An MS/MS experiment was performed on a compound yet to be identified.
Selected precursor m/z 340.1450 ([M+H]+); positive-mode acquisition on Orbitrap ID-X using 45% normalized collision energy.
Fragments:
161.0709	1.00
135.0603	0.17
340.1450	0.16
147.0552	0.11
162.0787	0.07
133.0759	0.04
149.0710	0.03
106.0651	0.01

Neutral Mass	339.1383
Precursor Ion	C19H19FN3O2+
Fragments	161.0709 C9H9N2O+; 147.0552 C8H7N2O+; 135.0603 C9H8F+
Formula	C19H18FN3O2
Rdbe	12
Groups	amide, benzene ring, furan, pyrazole, aryl fluoride
Smiles	Cn1nccc1-c1ccc(CNC(=O)C2(c3ccc(F)cc3)CC2)o1
